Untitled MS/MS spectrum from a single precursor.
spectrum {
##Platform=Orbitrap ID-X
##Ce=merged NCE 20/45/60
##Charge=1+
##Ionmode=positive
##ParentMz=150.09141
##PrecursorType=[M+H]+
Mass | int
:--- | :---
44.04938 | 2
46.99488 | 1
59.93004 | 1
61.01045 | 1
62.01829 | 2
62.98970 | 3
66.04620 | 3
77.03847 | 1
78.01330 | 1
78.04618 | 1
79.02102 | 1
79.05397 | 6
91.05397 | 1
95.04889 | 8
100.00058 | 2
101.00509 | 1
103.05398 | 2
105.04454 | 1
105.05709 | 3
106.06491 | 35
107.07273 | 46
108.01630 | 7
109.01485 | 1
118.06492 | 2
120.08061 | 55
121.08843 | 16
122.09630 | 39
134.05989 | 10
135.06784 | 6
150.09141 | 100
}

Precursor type [M+H]+; M(neutral) = 150.09141 - 1.0073 = 149.0841 Da.
Only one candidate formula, C9H11NO, falls inside +/-5 ppm (+0.5 ppm; RDBE 5).
Working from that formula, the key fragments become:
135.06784 C8H9NO+, loss of a methyl radical (CH3)
134.05989 C8H8NO+, loss of CH4
122.09630 C8H12N+, loss of carbon monoxide (CO)
121.08843 C8H11N+, loss of CHO
120.08061 C8H10N+, loss of formaldehyde (CH2O)
107.07273 C7H9N+, loss of C2H3O
106.06491 C7H8N+, loss of C2H4O
79.05397 C6H7+, loss of C3H5NO
Suggested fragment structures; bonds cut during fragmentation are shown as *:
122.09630 *c1ccc(N(C)C)cc1
121.08843 *c1ccc(N(C)C)cc1
120.08061 *c1ccc(N(C)C)cc1
79.05397 *c1ccc(*)cc1
So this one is 4-(DIMETHYLAMINO)BENZALDEHYDE, C9H11NO, with SMILES CN(C)c1ccc(C=O)cc1.
Which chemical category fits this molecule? Benzenoids > Benzene and substituted derivatives > Benzoyl derivatives
